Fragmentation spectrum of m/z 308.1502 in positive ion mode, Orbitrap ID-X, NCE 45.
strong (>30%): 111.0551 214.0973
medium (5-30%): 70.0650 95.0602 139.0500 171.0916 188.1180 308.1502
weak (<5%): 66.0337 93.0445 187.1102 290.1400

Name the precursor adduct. [M+H]+. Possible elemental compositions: C17H25NS2 (+0.3 ppm), C9H18F5N5O (-0.7 ppm), C17H17N5O (-1.3 ppm), C16H21NO5 (+3.1 ppm); 12 CHNOPSFCl formulas within 5 ppm. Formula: C17H17N5O. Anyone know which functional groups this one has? amide, benzene ring, imidazole. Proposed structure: Cc1cnc(C(=O)Nc2cccc(-c3nc(C)c(C)[nH]3)c2)cn1.
